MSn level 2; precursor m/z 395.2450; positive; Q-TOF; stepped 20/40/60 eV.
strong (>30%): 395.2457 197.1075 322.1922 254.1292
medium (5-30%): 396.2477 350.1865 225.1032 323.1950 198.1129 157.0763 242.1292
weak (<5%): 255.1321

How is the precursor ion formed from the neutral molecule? [M+H]+. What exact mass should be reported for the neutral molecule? 394.2369. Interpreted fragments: 350.1865 C21H24N3O2+, 322.1922 C20H24N3O+, 254.1292 C15H16N3O+, 225.1032 C14H13N2O+, 197.1075 C13H13N2+. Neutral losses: C2H7N (dimethylamine or ethylamine) to 350.1865. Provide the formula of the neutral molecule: C23H30N4O2. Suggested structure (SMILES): N(C)(C)C(=O)C1(CNC(=O)C2CCn3c(cnc3-c3ccccc3)C2)CCCC1. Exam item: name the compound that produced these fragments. N-{[1-(dimethylcarbamoyl)cyclopentyl]methyl}-3-phenyl-5H,6H,7H,8H-imidazo[1,5-a]pyridine-7-carboxamide.
